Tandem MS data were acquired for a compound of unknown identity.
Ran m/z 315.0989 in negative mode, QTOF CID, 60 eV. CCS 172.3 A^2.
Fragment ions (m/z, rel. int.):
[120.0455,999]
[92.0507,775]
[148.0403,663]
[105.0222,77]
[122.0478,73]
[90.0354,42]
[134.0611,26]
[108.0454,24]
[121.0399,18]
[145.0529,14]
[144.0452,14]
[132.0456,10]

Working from [M-H]-: M = 315.0989 + 1.0073 = 316.1062 Da.
Of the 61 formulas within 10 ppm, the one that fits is C16H16N2O5 (+0.8 ppm, RDBE 10).
Peak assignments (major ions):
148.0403 C8H6NO2-, loss of C8H9NO3
120.0455 C7H6NO-, loss of C9H9NO4
105.0222 C6H3NO-, loss of C10H12NO4
92.0507 C6H6N-, loss of C10H9NO5
90.0354 C6H4N-, loss of C10H11NO5
Give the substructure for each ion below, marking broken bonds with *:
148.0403 *Oc1ccc(NC(*)=O)c(C)c1
120.0455 *Nc1ccc(O*)cc1C
Everything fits 2-[4-(3-cyclopropyl-1,2-oxazole-5-amido)-3-methylphenoxy]acetic acid, C16H16N2O5, SMILES c1c(C2CC2)noc1C(=O)Nc1ccc(OCC(=O)O)cc1C.
